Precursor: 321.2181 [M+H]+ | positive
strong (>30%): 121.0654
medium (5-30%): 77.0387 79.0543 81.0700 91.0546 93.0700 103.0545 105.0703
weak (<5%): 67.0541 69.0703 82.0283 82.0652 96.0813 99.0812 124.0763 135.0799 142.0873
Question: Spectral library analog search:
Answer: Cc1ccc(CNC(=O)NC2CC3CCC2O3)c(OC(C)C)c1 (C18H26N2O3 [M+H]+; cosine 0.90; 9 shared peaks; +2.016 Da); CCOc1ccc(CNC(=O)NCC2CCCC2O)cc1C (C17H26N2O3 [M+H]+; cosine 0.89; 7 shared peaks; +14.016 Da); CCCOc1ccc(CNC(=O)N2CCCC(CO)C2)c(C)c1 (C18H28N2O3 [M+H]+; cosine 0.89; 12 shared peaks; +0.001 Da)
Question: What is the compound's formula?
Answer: C18H28N2O3
Question: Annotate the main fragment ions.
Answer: 121.0654 C8H9O+; 91.0546 C7H7+; 77.0387 C6H5+
Question: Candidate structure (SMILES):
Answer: CCCOc1ccc(CNC(=O)N2CCC(CO)CC2)c(C)c1
Question: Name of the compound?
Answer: 4-(hydroxymethyl)-N-[(2-methyl-4-propoxyphenyl)methyl]piperidine-1-carboxamide
Question: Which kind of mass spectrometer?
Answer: Bruker timsTOF Pro 2
Question: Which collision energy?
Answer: 60 eV
Question: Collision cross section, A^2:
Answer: 186.2
